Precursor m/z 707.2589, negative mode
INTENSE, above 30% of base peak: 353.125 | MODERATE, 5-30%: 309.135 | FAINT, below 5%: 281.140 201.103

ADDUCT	[2M-H]-
FORMULA	C18H18N4O4
GROUPS	carboxylic acid; amide; benzene ring; piperidine
SMILES	O=C(Nc1cccc(C(=O)N2CCCCC2C(=O)O)c1)c1cnccn1
INSTRUMENT	Bruker timsTOF Pro 2
COLLISION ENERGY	40 eV
CCS	249.0
